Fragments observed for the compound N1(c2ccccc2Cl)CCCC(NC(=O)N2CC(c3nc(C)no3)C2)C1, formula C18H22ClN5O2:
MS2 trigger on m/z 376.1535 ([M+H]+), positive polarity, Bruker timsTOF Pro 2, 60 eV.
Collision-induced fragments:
111.000 23
111.056 12
118.065 16
130.065 23
131.073 11
138.011 100
140.027 26
144.081 14
152.027 24
153.034 13
158.097 15
166.042 54
194.074 83
CCS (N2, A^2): 191.3
